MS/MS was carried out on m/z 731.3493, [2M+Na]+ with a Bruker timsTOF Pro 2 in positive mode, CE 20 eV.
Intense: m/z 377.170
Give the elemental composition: C18H22N6O2
Major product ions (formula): 377.170 C18H22N6NaO2+
